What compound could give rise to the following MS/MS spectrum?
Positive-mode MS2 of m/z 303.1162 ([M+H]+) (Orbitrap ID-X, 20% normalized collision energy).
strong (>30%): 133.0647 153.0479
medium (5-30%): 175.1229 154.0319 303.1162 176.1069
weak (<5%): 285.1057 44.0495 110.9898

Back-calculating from [M+H]+, 303.1162 - 1.0073 yields a neutral mass of 302.1089 Da.
5 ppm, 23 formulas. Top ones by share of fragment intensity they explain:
C16H18N2O2S +0.1 ppm, 100%
C7H20FN6O2PS -0.3 ppm, 70%
C8H20ClFN6OS -0.9 ppm, 70%
C15H20ClFO3 +1.4 ppm, 75%
C13H19FN2O3S -3.7 ppm, 99%
Assigned: C16H18N2O2S; ppm error +0.1; rings + double bonds 9.
Interpreting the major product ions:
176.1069 C11H14NO+, loss of C5H5NOS
175.1229 C11H15N2+, loss of C5H4O2S
154.0319 C7H8NOS+, loss of C9H11NO
153.0479 C7H9N2S+, loss of C9H10O2
133.0647 C9H9O+, loss of C7H10N2OS
Substructures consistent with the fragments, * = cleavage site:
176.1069 *CCNC(=O)c1ccc(CC)cc1
154.0319 *CCNC(=O)c1cccs1
133.0647 *C(=O)c1ccc(CC)cc1
Formula C16H18N2O2S - structure CCc1ccc(C(=O)NCCNC(=O)c2cccs2)cc1.
